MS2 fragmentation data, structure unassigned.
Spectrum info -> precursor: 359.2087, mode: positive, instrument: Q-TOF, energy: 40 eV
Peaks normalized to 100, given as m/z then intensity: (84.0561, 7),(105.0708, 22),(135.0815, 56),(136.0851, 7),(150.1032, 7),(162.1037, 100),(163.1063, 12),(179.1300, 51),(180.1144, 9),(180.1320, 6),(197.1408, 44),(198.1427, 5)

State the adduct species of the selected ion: [M+H]+
Determine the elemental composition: C19H26N4O3
Report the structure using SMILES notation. COc1ccc(C)cc1CC(=O)NCC1CC(c2nncn2C)CC1O
